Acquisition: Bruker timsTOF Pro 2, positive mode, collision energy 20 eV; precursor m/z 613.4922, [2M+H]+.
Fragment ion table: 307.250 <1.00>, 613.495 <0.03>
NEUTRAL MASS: 306.2420
FORMULA: C17H30N4O
PRECURSOR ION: C34H61N8O2+
